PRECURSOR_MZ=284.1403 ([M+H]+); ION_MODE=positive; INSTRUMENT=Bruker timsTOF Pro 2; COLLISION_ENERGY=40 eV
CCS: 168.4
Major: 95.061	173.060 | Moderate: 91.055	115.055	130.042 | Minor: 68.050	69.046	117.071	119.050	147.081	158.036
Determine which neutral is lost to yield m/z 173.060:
C5H9N3
Assigned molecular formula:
C16H17N3O2
Compound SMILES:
c1oc2ccc(CC)cc2c1C(=O)NC(C)c1cc[nH]n1
